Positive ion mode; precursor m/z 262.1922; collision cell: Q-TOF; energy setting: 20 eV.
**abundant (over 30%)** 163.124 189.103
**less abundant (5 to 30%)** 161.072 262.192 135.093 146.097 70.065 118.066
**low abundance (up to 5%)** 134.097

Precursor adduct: [M+H]+
Neutral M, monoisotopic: 261.1841
Dominant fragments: 189.103 C11H13N2O+; 163.124 C10H15N2+; 161.072 C9H9N2O+; 146.097 C10H12N+; 135.093 C8H11N2+; 118.066 C8H8N+; 70.065 C4H8N+
Write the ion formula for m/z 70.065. C4H8N+
List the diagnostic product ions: 70.065 = pyrrolinium (proline/pyrrolidine immonium)
Best-fit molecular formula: C15H23N3O
What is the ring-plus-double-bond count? 6
In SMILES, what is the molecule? C1C(Nc2ccccc2)CCN1C(=O)NC(C)CC
Compound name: N-(butan-2-yl)-3-(phenylamino)pyrrolidine-1-carboxamide
